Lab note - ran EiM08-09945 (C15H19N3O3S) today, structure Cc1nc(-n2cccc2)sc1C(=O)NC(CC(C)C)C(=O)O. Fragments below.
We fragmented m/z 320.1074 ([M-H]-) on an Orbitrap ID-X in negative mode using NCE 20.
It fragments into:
Abundant (30-100%) at m/z 163.032 [C8H7N2S-],320.105 [C15H18N3O3S-].
Less abundant (5-30%) at m/z 66.034 [C4H4N-],70.995,156.065 [C7H10NO3-],209.074 [C10H13N2OS-].
Low abundance (0-5%) at m/z 57.975,207.022,276.116 [C14H18N3OS-].
